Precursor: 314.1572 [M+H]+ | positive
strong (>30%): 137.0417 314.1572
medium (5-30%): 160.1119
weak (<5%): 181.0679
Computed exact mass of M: 313.1500. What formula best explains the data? C19H23NOS. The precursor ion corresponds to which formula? C19H24NOS+. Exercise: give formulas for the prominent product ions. 181.0679 C10H13OS+; 160.1119 C11H14N+; 137.0417 C8H9S+. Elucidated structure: c1ccc(SCCOCCN2CCc3ccccc3C2)cc1. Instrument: Orbitrap ID-X. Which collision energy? NCE 20%.
